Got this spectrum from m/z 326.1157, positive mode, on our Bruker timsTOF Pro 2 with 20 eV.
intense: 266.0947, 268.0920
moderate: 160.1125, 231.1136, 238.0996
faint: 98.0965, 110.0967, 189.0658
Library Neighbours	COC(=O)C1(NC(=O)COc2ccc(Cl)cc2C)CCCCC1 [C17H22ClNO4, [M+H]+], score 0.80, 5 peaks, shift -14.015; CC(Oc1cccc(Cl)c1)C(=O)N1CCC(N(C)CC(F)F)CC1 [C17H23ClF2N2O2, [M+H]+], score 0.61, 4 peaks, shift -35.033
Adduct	[M+H]+
Candidate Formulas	C16H20ClNO4 (+1.0 ppm), C20H14F3N (+1.8 ppm), C11H20FN3O5S (-7.2 ppm), C9H14F3N7O3 (-8.0 ppm), C10H18F2N5O3P (-9.6 ppm); 56 CHNOPSFCl formulas within 10 ppm
Formula	C16H20ClNO4
Fragments	266.0947 C14H17ClNO2+, 238.0996 C13H17ClNO+, 110.0967 C7H12N+
Rdbe	7
Smiles	c1(Cl)ccc(OCC(=O)NC2(C(=O)OC)CCCCC2)cc1
